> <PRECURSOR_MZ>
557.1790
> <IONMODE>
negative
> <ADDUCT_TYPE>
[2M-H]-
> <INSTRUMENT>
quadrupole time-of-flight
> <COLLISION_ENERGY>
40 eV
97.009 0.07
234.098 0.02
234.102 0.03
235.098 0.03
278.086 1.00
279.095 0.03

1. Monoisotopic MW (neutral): 279.0929
2. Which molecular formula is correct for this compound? C14H17NO3S
3. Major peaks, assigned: 278.086 C14H16NO3S-
4. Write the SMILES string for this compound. C1CC2C(C(=O)O)CC1CN2C(=O)c1cscc1C
